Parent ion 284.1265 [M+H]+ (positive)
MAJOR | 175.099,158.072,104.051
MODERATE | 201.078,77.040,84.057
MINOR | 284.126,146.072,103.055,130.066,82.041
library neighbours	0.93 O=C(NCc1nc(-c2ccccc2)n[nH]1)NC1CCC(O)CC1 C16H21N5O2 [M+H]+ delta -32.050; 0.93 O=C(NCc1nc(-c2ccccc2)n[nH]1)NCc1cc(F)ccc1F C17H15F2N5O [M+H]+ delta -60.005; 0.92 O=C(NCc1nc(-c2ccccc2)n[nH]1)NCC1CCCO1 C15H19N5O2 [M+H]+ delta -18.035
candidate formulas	C11H22ClNO5 (+2.0 ppm), C13H13N7O (+3.8 ppm), C9H19ClFN5O2 (-6.7 ppm), C10H17N7OS (-8.1 ppm); 29 CHNOPSFCl formulas within 10 ppm
formula	C13H13N7O
precursor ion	C13H14N7O+
smiles	O=C(NCc1nc(-c2ccccc2)n[nH]1)Nc1cn[nH]c1
instrument	Bruker timsTOF Pro 2
collision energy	20/40/60 eV combined
